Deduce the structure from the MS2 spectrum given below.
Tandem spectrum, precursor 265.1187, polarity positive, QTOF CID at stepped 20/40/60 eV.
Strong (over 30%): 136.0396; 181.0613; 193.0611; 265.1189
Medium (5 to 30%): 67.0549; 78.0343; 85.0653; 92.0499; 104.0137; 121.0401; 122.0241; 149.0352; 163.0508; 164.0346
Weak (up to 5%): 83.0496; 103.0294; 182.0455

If [M+H]+ is correct, the neutral compound is 265.1187 - 1.0073 = 264.1114 Da.
Searched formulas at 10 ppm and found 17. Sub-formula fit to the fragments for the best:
C13H16N2O4 +1.6 ppm, 98%
C11H18F2N2OS +2.4 ppm, 61%
C7H17N6O3P +5.5 ppm, 38%
C11H18F2N2OS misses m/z 136.0396; C13H16N2O4 gets it as C7H6NO2+.
With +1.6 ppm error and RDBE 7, C13H16N2O4 fits the fragments better than the alternatives.
Proposed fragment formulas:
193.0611 C9H9N2O3+, loss of C4H8O
181.0613 C8H9N2O3+, loss of C5H8O
164.0346 C8H6NO3+, loss of C5H11NO
136.0396 C7H6NO2+, loss of C6H11NO2
121.0401 C6H5N2O+, loss of C7H12O3
Substructure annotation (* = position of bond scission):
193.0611 *C(*)NC(=O)c1cccc(C(=O)OC)n1
181.0613 *NC(=O)c1cccc(C(=O)OC)n1
164.0346 *C(=O)c1cccc(C(=O)OC)n1
136.0396 *c1cccc(C(=O)OC)n1
The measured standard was methyl 6-[(oxan-4-yl)carbamoyl]pyridine-2-carboxylate (C13H16N2O4), SMILES COC(=O)c1cccc(C(=O)NC2CCOCC2)n1.
